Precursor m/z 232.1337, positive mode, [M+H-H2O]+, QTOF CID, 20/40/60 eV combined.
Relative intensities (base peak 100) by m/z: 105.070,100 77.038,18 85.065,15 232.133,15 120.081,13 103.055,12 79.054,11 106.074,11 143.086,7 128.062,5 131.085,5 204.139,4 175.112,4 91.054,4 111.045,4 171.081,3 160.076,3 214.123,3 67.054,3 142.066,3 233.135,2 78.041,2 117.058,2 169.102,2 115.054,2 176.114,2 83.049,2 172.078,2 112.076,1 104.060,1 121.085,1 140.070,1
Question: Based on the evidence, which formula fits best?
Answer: C14H19NO3
Question: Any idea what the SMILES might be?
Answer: c1(CNC(=O)C2CCCCO2)cccc(CO)c1
